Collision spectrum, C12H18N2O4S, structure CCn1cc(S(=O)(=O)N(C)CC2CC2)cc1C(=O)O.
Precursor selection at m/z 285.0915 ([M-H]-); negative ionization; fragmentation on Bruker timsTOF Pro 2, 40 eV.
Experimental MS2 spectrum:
peak 81.022 / 22 C4H3NO-
peak 128.989 / 100 C4H3NO2S-
peak 213.070 / 69 C9H13N2O2S-
